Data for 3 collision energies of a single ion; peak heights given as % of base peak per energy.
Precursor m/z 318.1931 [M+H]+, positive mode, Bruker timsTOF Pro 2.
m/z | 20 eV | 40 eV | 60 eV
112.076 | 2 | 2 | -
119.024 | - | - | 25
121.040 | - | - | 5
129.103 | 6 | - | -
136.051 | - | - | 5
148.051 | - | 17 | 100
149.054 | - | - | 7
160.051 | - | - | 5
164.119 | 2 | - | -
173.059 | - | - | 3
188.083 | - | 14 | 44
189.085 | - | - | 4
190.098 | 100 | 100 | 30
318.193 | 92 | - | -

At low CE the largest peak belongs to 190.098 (C10H12N3O+); by high CE, 148.051 (C7H6N3O+) is largest.
formula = C16H23N5O2
name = N1-[6-(pyrrolidin-1-yl)pyridin-3-yl]piperidine-1,4-dicarboxamide
smiles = NC(=O)C1CCN(C(=O)Nc2ccc(N3CCCC3)nc2)CC1
